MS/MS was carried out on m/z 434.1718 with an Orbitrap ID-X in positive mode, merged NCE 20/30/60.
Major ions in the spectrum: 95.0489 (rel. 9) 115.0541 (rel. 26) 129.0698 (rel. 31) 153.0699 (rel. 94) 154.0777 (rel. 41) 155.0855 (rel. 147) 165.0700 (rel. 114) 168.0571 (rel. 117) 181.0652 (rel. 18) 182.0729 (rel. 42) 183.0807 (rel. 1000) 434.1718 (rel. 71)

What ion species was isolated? [M+H]+. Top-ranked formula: C24H23N3O5. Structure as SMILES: O=C(Oc1ccc([N+](=O)[O-])cc1)N1CCN(Cc2cccc(Oc3ccccc3)c2)CC1.
